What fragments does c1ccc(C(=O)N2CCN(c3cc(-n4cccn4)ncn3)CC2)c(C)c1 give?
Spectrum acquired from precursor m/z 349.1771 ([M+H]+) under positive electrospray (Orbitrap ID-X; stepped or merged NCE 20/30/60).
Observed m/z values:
strong (>30%): 119.049 349.177
medium (5-30%): 91.054 109.064
